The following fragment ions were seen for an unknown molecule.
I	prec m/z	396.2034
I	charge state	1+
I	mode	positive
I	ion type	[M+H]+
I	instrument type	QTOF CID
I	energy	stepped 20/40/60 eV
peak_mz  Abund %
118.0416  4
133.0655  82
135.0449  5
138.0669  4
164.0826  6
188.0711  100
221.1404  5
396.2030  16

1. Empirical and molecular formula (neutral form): C21H25N5O3
2. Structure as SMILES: CCOc1ccnc(N2CCN(Cc3ncc(-c4ccc(OC)cc4)o3)CC2)n1
3. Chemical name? 4-ethoxy-2-(4-{[5-(4-methoxyphenyl)-1,3-oxazol-2-yl]methyl}piperazin-1-yl)pyrimidine
